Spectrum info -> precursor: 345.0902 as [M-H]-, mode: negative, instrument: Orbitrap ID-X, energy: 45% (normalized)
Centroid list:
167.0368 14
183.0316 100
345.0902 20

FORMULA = C17H18N2O4S
RDBE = 10
SMILES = CC1CN(S(=O)(=O)c2ccc3c4c(cccc24)C(=O)N3)CC(C)O1
